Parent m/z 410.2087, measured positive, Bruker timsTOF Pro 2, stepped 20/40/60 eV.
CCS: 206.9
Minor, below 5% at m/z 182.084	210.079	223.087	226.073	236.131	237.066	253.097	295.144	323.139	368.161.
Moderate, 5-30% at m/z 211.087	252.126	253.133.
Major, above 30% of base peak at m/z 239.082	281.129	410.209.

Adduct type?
[M+H]+
What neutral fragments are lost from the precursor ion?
C3H6 (propene) to 368.161
What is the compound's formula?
C23H27N3O4
Molecular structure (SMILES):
CCCn1c(-c2ccc(OCC(=O)N3CCOCC3)c(OC)c2)nc2ccccc21
